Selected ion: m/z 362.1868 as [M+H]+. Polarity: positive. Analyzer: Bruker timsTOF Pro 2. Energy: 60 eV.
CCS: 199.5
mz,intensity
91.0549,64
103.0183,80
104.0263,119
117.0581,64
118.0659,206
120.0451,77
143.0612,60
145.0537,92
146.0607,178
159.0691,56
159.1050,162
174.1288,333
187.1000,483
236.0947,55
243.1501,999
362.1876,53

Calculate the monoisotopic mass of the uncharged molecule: 361.1790. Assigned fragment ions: 187.1000 C12H13NO+; 174.1288 C12H16N+; 159.1050 C11H13N+; 146.0607 C9H8NO+; 145.0537 C9H7NO+; 120.0451 C7H6NO+; 118.0659 C8H8N+; 103.0183 C7H3O+. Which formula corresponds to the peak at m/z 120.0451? C7H6NO+. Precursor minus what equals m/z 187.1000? C10H11N2O. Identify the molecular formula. C22H23N3O2. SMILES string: Cc1nc2ccccc2c(=O)n1-c1ccc(C(=O)N2CCC(C)(C)C2)cc1.
